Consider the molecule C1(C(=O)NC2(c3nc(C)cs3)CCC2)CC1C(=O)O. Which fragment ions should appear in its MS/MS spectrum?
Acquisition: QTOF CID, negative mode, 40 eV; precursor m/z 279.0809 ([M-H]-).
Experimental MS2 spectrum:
Ion m/z:
70.996,83.051,98.008,139.035,207.062
abundance:
4,21,100,2,8
Collision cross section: 177.4
